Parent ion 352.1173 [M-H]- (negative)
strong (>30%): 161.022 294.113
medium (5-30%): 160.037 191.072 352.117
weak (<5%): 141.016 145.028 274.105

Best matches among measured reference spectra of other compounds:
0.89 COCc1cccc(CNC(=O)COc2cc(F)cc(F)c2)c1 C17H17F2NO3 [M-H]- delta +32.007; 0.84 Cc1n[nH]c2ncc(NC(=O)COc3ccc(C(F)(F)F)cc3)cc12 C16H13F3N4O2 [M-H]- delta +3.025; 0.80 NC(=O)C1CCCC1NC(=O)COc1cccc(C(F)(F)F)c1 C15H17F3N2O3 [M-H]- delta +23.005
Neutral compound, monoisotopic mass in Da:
353.1239
Possible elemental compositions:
C15H28ClNO2S2 (-1.2 ppm), C18H18F3NO3 (+2.0 ppm), C15H23Cl2F2N3 (+2.5 ppm), C14H17F2N7S (+3.3 ppm); 75 CHNOPSFCl formulas within 10 ppm
Neutral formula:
C18H18F3NO3
Assign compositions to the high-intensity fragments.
294.113 C18H16NO3-; 274.105 C16H14F2NO-; 191.072 C11H11O3-; 161.022 C7H4F3O-; 145.028 C7H4F3-
Double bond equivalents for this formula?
9
What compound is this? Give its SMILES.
O=C(COc1ccc(C(F)(F)F)cc1)NCc1cccc(COC)c1
Instrument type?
Bruker timsTOF Pro 2
Collision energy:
stepped 20/40/60 eV
CCS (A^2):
182.1
